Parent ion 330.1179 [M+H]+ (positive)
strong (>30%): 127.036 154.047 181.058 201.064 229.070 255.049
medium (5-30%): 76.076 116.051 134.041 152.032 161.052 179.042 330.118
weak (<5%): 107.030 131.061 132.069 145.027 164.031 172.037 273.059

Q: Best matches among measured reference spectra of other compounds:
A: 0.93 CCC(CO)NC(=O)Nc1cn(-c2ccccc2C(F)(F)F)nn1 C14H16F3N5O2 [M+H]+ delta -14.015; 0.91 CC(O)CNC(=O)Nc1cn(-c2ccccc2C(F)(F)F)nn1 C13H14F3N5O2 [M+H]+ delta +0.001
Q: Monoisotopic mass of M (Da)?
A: 329.1100
Q: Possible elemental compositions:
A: C13H14F3N5O2 (+2.0 ppm), C10H16ClN9O2 (-2.8 ppm), C16H13F2N5O (+5.5 ppm), C8H21ClN7O3P (-7.8 ppm), C8H12F5N9 (-9.0 ppm); 54 CHNOPSFCl formulas within 10 ppm
Q: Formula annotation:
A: C13H14F3N5O2
Q: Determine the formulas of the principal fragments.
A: 255.049 C10H6F3N4O+, 229.070 C9H8F3N4+, 76.076 C3H10NO+
Q: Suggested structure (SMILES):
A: CC(CO)NC(=O)Nc1cn(-c2ccccc2C(F)(F)F)nn1
Q: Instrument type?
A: Bruker timsTOF Pro 2
Q: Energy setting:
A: stepped 20/40/60 eV
Q: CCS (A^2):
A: 170.1
